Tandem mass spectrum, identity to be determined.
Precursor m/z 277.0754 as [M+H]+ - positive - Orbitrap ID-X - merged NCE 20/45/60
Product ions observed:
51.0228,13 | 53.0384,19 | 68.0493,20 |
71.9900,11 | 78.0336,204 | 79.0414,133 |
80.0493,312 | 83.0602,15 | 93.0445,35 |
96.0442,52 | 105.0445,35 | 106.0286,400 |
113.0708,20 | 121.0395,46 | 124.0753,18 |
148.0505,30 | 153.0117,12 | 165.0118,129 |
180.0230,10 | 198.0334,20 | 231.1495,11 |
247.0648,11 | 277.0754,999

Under [M+H]+, neutral M equals 277.0754 - 1.0073 = 276.0681 Da.
Mass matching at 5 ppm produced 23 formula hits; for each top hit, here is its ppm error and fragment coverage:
C12H12N4O2S +0.1 ppm, 99%
C11H14ClFN2O3 +1.5 ppm, 97%
C9H13FN4O3S -4.0 ppm, 99%
Parsimony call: C12H12N4O2S (+0.1 ppm, RDBE 9) beats C9H13FN4O3S, which covers the fragments equally but needs more heteroatom kinds.
Given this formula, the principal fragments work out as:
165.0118 C7H5N2OS+, loss of C5H8N2O
106.0286 C6H4NO+, loss of C6H9N3OS
80.0493 C5H6N+, loss of C7H7N3O2S
79.0414 C5H5N+, loss of C7H8N3O2S
78.0336 C5H4N+, loss of C7H9N3O2S
Annotation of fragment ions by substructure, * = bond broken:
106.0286 *C(=O)c1cccnc1
80.0493 *c1cccnc1
79.0414 *c1cccnc1
78.0336 *c1cccnc1
Annotation: O=C(Nc1nnc(C2CCOC2)s1)c1cccnc1, C12H12N4O2S
